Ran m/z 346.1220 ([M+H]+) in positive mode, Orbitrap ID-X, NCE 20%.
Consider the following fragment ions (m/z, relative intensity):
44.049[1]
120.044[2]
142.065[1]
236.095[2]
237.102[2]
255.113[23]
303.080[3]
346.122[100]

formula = C17H19N3O3S
smiles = Cc1ccc(C(=O)N2CCc3ccc(S(=O)(=O)N(C)C)cc32)cn1
